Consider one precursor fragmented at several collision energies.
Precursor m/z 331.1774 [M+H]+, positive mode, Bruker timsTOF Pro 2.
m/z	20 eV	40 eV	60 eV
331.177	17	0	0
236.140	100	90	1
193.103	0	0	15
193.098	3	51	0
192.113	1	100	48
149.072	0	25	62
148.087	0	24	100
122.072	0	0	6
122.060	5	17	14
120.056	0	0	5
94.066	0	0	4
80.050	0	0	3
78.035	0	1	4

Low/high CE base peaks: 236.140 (C12H18N3O2+) / 148.087 (C8H10N3+).
Annotate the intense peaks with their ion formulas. 236.140 C12H18N3O2+, 193.098 C10H13N2O2+, 192.113 C10H14N3O+, 149.072 C8H9N2O+, 148.087 C8H10N3+, 122.060 C7H8NO+
Anyone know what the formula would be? C17H22N4O3
Tentative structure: CC1Cc2c(C(=O)NCCn3ccccc3=O)nn(C)c2C(C)O1
